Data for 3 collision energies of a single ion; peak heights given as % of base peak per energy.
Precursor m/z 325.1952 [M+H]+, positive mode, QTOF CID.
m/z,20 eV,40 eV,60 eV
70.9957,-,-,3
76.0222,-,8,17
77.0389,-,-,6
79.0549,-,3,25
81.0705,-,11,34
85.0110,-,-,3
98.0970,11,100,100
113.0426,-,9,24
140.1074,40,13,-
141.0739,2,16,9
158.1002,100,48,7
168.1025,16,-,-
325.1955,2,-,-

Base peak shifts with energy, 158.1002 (C8H16NS+) first, then 98.0970 (C6H12N+) at the top of the ramp.
Product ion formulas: 168.1025 C9H14NO2+; 158.1002 C8H16NS+; 141.0739 C8H13S+; 140.1074 C8H14NO+; 113.0426 C6H9S+; 98.0970 C6H12N+; 81.0705 C6H9+; 79.0549 C6H7+. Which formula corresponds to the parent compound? C17H28N2O2S. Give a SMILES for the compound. CC(=O)NC(CC1CCC1)C(=O)N1CCSC2CCCCC21.
